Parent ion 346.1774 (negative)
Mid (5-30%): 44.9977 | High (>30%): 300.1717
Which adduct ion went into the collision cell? [M+HCOO]-. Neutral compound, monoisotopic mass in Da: 301.1790. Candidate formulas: C17H23N3O2 (+0.6 ppm), C14H24FN3O3 (-3.2 ppm), C12H23F4N3O (+4.9 ppm); 10 CHNOPSFCl formulas within 5 ppm. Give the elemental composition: C17H23N3O2. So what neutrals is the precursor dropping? CH2O2 (formic acid from the adduct) to 300.1717. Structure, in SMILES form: CCCCC(=O)NN=C(C)c1cccc(NC(=O)C2CC2)c1. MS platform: Orbitrap ID-X. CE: NCE 15.
